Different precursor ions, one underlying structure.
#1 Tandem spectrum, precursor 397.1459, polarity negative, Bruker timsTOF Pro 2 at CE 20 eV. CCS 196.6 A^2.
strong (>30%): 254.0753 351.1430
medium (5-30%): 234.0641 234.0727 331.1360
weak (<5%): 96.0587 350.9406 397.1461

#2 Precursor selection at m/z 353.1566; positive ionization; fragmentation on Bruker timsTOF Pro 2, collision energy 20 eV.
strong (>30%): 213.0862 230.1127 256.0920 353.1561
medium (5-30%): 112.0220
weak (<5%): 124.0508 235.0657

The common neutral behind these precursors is 352.1477 from 397.1459 as [M+HCOO]-, 352.1493 from 353.1566 as [M+H]+.
From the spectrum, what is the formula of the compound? C15H21FN6OS
What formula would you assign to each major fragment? from the [M+HCOO]- precursor, 351.1430 C15H20FN6OS-
Propose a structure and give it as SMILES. c1c(NC(=O)NCC2CC(F)CN2Cc2csc(C)n2)cnn1C
